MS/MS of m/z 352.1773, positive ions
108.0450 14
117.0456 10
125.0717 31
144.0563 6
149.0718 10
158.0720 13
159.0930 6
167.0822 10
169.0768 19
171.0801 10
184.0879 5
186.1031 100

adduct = [M+H]+
neutral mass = 351.1695
candidate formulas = C11H23ClFN9O (+0.6 ppm), C19H21N5O2 (+1.4 ppm), C13H23F2N5O4 (-5.1 ppm), C12H26FN7S2 (+7.1 ppm), C11H22FN7O5 (+9.6 ppm); 40 CHNOPSFCl formulas within 10 ppm
formula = C19H21N5O2
fragments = 186.1031 C11H12N3+; 169.0768 C11H9N2+; 158.0720 C9H8N3+; 125.0717 C6H9N2O+; 108.0450 C6H6NO+
groups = amide; nitrile; pyridine; pyrrolidine
smiles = CC(=O)NCc1cc(OC2CCN(c3nccc(C)c3C#N)C2)ccn1
instrument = Bruker timsTOF Pro 2
collision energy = 40 eV
ccs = 183.4
